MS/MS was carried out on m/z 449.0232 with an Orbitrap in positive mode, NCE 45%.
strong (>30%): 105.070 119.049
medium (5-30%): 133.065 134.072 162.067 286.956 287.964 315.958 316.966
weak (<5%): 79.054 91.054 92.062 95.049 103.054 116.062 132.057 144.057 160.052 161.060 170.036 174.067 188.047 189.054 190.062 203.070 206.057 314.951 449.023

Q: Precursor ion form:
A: [M+H]+
Q: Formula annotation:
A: C20H17IO4
Q: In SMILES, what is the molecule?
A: Cc1ccc(C(=O)COc2ccc3c(C)c(C)c(=O)oc3c2I)cc1
